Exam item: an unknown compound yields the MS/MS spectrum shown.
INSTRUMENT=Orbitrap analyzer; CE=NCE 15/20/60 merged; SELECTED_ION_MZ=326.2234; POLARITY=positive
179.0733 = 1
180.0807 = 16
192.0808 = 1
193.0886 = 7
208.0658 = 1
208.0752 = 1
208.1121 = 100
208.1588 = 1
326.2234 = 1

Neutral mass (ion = [M+H]+): 326.2234 - 1.0073 = 325.2161 Da.
9 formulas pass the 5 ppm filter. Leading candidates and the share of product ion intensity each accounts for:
C17H28FN3O2 -1.3 ppm, 1%
C20H27N3O +2.2 ppm, 98%
C18H32NO2P -2.9 ppm, 1%
C10H25F2N9O +3.4 ppm, 91%
C12H31N5O3S +4.2 ppm, 100%
Tie-break: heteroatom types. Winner C20H27N3O (+2.2 ppm, RDBE 9); runner-up C12H31N5O3S needs more element kinds.
Fragment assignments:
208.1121 C15H14N+, loss of C5H14N2O
193.0886 C14H11N+, loss of C6H17N2O
180.0807 C13H10N+, loss of C7H18N2O
Fragment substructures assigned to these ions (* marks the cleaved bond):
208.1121 *Cc1ccc2c(c1)c1ccccc1n2CC
193.0886 *c1ccc2c(c1)c1ccccc1n2CC
Spectrum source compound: CCn1c2ccccc2c2cc(CNCCNCC(C)O)ccc21, C20H27N3O.
